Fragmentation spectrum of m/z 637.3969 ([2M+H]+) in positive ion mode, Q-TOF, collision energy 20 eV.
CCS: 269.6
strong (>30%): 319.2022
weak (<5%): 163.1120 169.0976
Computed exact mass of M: 318.1943. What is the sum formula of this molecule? C18H26N2O3. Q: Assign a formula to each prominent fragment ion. 319.2022 C18H27N2O3+; 169.0976 C8H13N2O2+; 163.1120 C11H15O+. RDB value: 7. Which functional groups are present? urea, benzene ring. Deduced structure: CC(C)COc1ccc(CNC(=O)NC2CC3CCC2O3)cc1.
